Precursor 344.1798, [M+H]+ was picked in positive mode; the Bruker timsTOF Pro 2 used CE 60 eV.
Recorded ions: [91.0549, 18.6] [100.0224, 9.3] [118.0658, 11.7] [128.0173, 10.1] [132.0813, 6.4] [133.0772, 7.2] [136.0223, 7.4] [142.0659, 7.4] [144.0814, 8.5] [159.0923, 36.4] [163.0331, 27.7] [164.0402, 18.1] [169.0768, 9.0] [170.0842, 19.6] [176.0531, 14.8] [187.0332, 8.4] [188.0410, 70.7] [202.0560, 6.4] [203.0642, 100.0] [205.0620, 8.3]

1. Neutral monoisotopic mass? 343.1718
2. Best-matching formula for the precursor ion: C19H26N3OS+
3. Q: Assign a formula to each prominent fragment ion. 203.0642 C11H11N2S+, 188.0410 C10H8N2S+, 176.0531 C10H10NS+, 164.0402 C8H8N2S+, 91.0549 C7H7+
4. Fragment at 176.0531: C10H10NS+
5. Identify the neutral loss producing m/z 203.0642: C8H15NO
6. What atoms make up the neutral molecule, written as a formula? C19H25N3OS
7. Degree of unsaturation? 9
8. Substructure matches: amide, tertiary amine, benzene ring, piperidine, thiazole
9. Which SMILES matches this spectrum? CC(=O)N(c1ccc(C)cc1)c1nc(CN2CCCC(C)C2)cs1
10. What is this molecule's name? N-(4-methylphenyl)-N-{4-[(3-methylpiperidin-1-yl)methyl]-1,3-thiazol-2-yl}acetamide
